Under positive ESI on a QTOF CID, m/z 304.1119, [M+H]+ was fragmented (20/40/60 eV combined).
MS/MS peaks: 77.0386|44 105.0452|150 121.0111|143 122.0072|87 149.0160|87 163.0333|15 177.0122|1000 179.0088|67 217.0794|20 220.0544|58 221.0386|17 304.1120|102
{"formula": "C15H17N3O2S", "smiles": "O=C(c1ccc(-c2cc[nH]n2)s1)N1CCOCC2(CC2)C1"}
